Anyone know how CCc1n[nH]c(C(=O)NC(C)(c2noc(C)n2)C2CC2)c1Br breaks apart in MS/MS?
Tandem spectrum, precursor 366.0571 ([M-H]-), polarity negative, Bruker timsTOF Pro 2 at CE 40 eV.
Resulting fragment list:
(78.920, 60) [Br-] | (83.026, 999) [C3H3N2O-] | (172.971, 102) [C5H6BrN2-] | (306.036, 26) [C12H13BrN5-]
CCS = 183.7
